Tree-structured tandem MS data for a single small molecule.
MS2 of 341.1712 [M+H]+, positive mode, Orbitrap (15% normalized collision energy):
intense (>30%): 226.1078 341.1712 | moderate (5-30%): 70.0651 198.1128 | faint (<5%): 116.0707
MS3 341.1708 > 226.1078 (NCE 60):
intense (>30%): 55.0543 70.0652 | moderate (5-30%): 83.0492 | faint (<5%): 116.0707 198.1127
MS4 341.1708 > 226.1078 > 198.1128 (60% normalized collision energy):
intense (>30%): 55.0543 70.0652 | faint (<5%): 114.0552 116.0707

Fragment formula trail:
C16H25N2O6+ -(C5H9NO2)-> C11H16NO4+ -(CO)-> C10H16NO3+
Q: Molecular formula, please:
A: C16H24N2O6
Q: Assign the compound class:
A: Carboxylic acids and derivatives / Amino acids, peptides, and analogues
Q: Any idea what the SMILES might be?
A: O=C(O)C1CCCN1C(=O)CCCCC(=O)N1CCCC1C(=O)O
Q: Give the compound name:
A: Miridesap
